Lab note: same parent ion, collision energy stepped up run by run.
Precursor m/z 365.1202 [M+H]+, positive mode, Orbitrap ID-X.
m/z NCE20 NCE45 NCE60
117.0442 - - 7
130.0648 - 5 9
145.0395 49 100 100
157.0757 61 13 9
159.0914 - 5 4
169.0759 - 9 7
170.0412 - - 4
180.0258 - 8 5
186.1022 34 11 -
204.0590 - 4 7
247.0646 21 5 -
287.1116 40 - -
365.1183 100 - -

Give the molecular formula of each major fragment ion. 157.0757 C10H9N2+
Neutral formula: C20H14F2N4O
Top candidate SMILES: O=C(c1cc2c(F)ccc(F)c2[nH]1)N1Cc2cnn(-c3ccccc3)c2C1
